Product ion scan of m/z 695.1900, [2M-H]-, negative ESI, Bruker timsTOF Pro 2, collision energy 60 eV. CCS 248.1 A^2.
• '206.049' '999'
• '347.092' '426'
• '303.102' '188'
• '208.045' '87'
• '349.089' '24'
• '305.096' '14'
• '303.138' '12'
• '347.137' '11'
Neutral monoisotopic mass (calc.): 348.0989. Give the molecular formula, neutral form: C16H17ClN4O3. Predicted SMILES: Cc1cc(C)n(-c2ccc(Cl)c(C(=O)N3CCC(C(=O)O)C3)n2)n1.
